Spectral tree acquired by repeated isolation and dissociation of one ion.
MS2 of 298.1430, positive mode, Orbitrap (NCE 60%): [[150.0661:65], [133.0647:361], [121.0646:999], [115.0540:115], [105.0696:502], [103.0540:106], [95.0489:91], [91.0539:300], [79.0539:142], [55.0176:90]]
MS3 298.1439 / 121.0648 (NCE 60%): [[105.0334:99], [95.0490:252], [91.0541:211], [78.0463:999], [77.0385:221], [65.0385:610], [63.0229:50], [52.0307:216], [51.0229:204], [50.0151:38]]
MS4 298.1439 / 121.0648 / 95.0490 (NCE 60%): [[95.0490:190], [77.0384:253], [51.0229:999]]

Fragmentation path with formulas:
C18H20NO3+, minus C10H11NO2 gives C8H9O+, minus C2H2 gives C6H7O+
Adduct: [M+H]+
Formula: C18H19NO3
Smiles: COc1cccc(CC(=O)NC2c3ccccc3CC2O)c1
